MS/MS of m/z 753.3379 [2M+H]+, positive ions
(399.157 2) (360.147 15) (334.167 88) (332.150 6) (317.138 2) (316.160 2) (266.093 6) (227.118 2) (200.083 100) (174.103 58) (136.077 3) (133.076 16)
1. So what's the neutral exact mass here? 376.1648
2. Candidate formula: C20H20N6O2
3. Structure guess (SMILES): CCc1c(C(=O)Nc2ccc3c(c2)N(C(N)=O)CC3)cnn1-c1ccccn1
4. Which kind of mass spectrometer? Bruker timsTOF Pro 2
5. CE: 60 eV
6. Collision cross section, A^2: 269.2
